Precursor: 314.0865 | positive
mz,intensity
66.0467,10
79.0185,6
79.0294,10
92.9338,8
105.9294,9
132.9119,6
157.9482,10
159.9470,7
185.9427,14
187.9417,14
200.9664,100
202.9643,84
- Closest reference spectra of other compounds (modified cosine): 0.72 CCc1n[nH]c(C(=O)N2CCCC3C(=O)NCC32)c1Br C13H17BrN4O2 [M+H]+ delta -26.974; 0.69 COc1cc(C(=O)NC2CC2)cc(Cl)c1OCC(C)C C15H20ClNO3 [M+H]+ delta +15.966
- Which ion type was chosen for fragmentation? [M+H-H2O]+
- How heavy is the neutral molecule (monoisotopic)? 331.0895
- Formula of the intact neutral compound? C13H22BrN3O2
- Interpreted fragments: 200.9664 C6H6BrN2O+; 185.9427 C5H3BrN2O+; 157.9482 C4H3BrN2+
- Structure, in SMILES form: CCc1n[nH]c(C(=O)NC(C(C)C)C(C)(C)O)c1Br
- Instrument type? Bruker timsTOF Pro 2
- Energy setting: 60 eV
- Collision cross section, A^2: 162.4
